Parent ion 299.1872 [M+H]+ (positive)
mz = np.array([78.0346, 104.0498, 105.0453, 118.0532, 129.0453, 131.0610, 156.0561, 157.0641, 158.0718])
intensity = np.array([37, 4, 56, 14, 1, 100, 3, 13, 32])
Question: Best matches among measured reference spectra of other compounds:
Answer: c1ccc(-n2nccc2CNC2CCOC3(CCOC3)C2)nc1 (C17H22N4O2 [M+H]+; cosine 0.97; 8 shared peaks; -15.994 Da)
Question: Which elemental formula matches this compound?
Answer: C17H22N4O
Question: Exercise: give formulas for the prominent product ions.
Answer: 131.0610 C8H7N2+, 105.0453 C6H5N2+, 78.0346 C5H4N+
Question: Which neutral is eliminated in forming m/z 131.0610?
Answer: C9H16N2O
Question: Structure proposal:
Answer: c1ccc(-n2nccc2CNC2CCOC(C3CC3)C2)nc1
Question: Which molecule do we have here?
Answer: 2-cyclopropyl-N-{[1-(pyridin-2-yl)-1H-pyrazol-5-yl]methyl}oxan-4-amine
Question: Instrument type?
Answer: Bruker timsTOF Pro 2
Question: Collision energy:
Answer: 60 eV
Question: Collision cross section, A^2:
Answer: 171.4
